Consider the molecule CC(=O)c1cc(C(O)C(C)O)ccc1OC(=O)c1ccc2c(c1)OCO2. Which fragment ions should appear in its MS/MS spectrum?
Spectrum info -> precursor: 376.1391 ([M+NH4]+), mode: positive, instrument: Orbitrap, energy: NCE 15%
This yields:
341.1035 13
193.0862 89
149.0233 100
